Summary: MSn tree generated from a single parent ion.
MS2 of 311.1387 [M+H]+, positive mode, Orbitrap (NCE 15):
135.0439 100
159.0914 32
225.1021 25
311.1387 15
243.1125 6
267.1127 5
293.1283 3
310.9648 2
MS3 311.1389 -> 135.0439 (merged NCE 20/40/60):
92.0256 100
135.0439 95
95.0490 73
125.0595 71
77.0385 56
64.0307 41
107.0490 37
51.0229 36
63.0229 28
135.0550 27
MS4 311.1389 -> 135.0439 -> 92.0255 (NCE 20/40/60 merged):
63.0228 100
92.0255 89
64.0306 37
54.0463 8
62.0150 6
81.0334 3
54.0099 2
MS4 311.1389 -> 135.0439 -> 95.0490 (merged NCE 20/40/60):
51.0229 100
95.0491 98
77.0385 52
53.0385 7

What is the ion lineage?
C18H19N2O3+ -(C10H12N2O)-> C8H7O2+ -(C2H3O)-> C6H4O+
C18H19N2O3+ -(C10H12N2O)-> C8H7O2+ -(C2O)-> C6H7O+
{"formula": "C18H18N2O3", "smiles": "COc1cccc(C(=O)N2c3ccccc3NC(=O)CC2C)c1"}
